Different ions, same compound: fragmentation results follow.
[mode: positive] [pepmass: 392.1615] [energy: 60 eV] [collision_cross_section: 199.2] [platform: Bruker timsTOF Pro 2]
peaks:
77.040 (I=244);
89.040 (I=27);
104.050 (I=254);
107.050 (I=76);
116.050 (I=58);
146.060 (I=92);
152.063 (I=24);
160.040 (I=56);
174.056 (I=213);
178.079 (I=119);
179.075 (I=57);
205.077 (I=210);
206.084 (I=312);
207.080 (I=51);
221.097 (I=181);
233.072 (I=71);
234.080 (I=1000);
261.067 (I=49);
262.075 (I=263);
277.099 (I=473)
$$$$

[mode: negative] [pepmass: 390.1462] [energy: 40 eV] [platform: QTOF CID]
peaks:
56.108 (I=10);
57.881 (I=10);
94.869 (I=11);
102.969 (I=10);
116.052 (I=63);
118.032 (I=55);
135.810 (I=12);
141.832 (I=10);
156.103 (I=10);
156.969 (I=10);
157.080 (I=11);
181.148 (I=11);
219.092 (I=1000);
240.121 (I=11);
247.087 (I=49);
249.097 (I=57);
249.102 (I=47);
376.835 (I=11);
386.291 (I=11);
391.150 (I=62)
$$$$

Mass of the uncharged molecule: 391.1542 from 392.1615 as [M+H]+, 391.1535 from 390.1462 as [M-H]-.
- Empirical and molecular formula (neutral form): C22H21N3O4
- Fragment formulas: from the [M-H]- precursor, 219.092 C15H11N2-
- Structure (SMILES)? COc1cccc(-c2nn(-c3ccccc3)cc2C(=O)N2CCC(C(=O)O)C2)c1
- Which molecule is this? 1-[3-(3-methoxyphenyl)-1-phenyl-1H-pyrazole-4-carbonyl]pyrrolidine-3-carboxylic acid
